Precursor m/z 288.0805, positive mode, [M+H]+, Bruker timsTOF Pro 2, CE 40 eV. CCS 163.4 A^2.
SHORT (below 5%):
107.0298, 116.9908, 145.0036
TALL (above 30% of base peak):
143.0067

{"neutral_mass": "287.0724", "fragments": "143.0067 C7H5ClF+; 107.0298 C7H4F+", "formula": "C13H15ClFNO3", "groups": "ester; methoxy; tertiary amine; benzene ring; morpholine; aryl fluoride; aryl chloride", "smiles": "COC(=O)C1CN(Cc2ccc(Cl)cc2F)CCO1"}
